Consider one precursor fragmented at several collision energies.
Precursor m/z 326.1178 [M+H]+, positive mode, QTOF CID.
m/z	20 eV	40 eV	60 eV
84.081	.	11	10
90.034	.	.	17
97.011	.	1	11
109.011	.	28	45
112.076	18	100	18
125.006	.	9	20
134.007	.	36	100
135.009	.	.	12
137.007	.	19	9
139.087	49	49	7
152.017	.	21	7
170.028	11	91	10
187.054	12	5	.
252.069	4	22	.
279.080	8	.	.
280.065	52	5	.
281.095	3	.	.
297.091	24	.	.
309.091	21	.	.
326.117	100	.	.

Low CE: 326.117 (C14H20N3O4S+) most intense. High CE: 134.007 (C7H4NS+) most intense.
1. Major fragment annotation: 309.091 C14H17N2O4S+, 297.091 C13H17N2O4S+, 280.065 C13H14NO4S+, 252.069 C12H14NO3S+, 187.054 C7H11N2O2S+, 170.028 C7H8NO2S+, 152.017 C7H6NOS+, 139.087 C7H11N2O+
2. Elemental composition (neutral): C14H19N3O4S
3. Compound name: 3-methyl-6-oxo-N-[(2-sulfamoylphenyl)methyl]piperidine-3-carboxamide
4. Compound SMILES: CC1(C(=O)NCc2ccccc2S(N)(=O)=O)CCC(=O)NC1
